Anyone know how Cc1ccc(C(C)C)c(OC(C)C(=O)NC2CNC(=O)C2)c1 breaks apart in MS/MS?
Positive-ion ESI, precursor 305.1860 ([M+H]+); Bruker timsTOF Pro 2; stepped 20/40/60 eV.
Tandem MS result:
84.0446 100 C4H6NO+
135.0809 21 C9H11O+
177.1279 17 C12H17O+
91.0546 8 C7H7+
105.0699 8 C8H9+
180.1022 8 C10H14NO2+
121.0655 4
149.0962 3 C10H13O+
107.0860 3 C8H11+
222.1502 3 C13H20NO2+
Collision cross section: 180.0
